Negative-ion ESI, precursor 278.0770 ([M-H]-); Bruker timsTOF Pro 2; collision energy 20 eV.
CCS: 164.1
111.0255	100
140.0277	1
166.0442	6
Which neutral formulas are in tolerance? C13H14FN3OS (+0.4 ppm), C5H16ClF2N7S (-0.6 ppm), C9H17ClF3NO3 (-2.3 ppm); 28 CHNOPSFCl formulas within 10 ppm
Which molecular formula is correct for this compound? C13H14FN3OS
Ion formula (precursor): C13H13FN3OS-
How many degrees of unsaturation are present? 8
SMILES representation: Fc1ccccc1OCCSc1nnc(C2CC2)[nH]1
Proper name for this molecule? 3-cyclopropyl-5-{[2-(2-fluorophenoxy)ethyl]sulfanyl}-4H-1,2,4-triazole
